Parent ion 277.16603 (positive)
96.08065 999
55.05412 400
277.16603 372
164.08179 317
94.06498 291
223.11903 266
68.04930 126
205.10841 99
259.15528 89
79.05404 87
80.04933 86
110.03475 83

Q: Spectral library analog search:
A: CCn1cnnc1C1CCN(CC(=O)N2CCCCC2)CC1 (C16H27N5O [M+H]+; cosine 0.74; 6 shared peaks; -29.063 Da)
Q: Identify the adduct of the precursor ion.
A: [M+H]+
Q: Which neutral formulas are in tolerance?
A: C14H20N4O2 (+0.5 ppm), C14H28OS2 (+2.2 ppm), C9H21ClN8 (+3.6 ppm), C11H21FN4O3 (-3.7 ppm)
Q: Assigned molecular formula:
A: C14H20N4O2
Q: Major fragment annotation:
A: 223.11903 C10H15N4O2+, 164.08179 C8H10N3O+, 96.08065 C6H10N+, 94.06498 C6H8N+, 55.05412 C4H7+
Q: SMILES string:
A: O=C(Nc1cnn(CC2CC2)c1)N1CC(O)C2(CC2)C1
Q: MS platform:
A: Orbitrap ID-X, MSn scans merged into one pseudo-MS2
Q: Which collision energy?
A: merged NCE 20/30/40/60
